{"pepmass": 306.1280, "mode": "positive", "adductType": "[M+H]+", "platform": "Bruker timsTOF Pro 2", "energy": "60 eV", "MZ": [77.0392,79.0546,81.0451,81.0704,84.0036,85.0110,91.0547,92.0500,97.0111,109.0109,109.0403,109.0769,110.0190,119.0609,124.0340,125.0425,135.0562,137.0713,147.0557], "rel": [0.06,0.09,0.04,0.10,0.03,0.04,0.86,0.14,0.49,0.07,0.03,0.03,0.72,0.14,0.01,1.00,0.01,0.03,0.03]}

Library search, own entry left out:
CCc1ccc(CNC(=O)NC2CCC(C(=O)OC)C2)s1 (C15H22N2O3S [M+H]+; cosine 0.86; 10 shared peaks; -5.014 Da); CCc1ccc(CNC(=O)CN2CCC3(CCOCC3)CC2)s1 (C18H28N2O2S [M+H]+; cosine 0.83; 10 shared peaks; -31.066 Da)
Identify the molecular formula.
C15H19N3O2S
Canonical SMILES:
C1COCC1c1n[nH]cc1C(=O)NCc1ccc(CC)s1
